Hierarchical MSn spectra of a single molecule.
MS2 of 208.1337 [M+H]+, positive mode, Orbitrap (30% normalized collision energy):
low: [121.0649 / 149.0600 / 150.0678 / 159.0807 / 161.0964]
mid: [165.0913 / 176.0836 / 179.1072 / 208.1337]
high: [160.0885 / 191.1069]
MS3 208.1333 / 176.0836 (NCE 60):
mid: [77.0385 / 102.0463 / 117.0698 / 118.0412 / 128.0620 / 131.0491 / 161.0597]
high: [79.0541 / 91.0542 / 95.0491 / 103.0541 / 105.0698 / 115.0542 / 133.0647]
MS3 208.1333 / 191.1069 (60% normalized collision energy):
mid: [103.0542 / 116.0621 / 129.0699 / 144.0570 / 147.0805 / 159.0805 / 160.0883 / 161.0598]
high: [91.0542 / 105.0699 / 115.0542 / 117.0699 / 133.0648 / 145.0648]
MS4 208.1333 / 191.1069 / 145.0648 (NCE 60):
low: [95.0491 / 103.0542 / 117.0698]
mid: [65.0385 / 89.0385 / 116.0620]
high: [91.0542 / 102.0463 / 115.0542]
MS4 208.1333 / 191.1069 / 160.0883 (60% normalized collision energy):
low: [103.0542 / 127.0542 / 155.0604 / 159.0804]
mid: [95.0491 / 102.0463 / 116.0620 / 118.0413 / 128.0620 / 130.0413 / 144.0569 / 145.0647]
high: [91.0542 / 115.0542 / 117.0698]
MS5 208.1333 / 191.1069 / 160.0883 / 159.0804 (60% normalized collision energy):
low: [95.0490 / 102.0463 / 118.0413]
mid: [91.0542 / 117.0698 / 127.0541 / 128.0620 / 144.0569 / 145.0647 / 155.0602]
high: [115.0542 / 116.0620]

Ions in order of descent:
C12H18NO2+, minus CH6N gives C11H12O2+
C12H18NO2+, minus H3N gives C12H15O2+, minus C2H6O gives C10H9O+
C12H18NO2+, minus H3N gives C12H15O2+, minus CH3O gives C11H12O+, minus H gives C11H11O+
Formula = C12H17NO2
Smiles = c1c(OC)c(OC)cc2c1C(C)NCC2
Name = Salsolidine
Main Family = Fabaceae
